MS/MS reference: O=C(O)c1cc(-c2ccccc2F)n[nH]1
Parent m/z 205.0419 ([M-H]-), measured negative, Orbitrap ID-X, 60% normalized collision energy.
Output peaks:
#Product m/z	norm. int.
40.0191	31
64.0066	2
65.0144	100
75.0240	7
95.0303	4
100.0194	3
